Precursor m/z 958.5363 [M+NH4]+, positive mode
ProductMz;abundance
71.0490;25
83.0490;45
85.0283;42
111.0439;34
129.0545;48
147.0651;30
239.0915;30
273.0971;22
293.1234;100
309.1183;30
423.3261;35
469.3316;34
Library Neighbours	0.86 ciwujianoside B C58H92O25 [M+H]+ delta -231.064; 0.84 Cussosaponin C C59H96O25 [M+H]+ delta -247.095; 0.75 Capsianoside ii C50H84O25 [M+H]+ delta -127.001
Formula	C48H76O18
Precursor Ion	C48H80NO18+
Groups	carboxylic acid; alcohol; glycoside
Smiles	CC1CCC2(C(=O)O)CCC3(C(=O)O)C(=CCC4C5(C)CCC(OC6OC(CO)C(O)C(OC7OC(C)C(OC8OC(C)C(O)C(O)C8O)C(O)C7O)C6O)C(C)(C)C5CCC43C)C2C1C
Instrument	Orbitrap ID-X, MSn scans merged into one pseudo-MS2
Collision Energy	stepped or merged NCE 15/20/40/60
